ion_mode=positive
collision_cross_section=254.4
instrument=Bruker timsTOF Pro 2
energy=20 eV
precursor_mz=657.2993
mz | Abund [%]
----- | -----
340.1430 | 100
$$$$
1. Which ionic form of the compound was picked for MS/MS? [2M+Na]+
2. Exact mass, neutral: 317.1540
3. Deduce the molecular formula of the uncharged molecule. C17H20FN3O2
4. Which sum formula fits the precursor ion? C34H40F2N6NaO4+
5. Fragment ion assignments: 340.1430 C17H20FN3NaO2+
6. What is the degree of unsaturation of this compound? 9
